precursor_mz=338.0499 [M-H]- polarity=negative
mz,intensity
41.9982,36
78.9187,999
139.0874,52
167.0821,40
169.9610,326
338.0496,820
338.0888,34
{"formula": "C14H18BrN3O2", "fragments": "169.9610 C6H5BrN-, 139.0874 C7H11N2O-, 78.9187 Br-", "groups": "amide; tertiary amine; benzene ring; piperidine; aryl bromide", "smiles": "NC(=O)C1CCN(CC(=O)Nc2ccc(Br)cc2)CC1", "instrument": "Orbitrap ID-X, MSn scans merged into one pseudo-MS2", "collision_energy": "NCE 20/40/45/60 merged"}
